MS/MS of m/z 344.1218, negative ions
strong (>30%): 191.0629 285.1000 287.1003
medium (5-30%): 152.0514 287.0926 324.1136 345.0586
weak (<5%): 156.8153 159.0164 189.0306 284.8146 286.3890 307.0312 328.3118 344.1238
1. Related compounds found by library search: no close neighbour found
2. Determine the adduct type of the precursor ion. [M-H]-
3. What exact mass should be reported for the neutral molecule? 345.1289
4. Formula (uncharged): C18H17F2N3O2
5. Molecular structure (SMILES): c1(F)ccc(NC(C)=O)cc1C(=O)Nc1c(F)cccc1NC1CC1
6. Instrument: Bruker timsTOF Pro 2
7. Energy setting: 20 eV
8. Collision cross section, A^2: 189.1
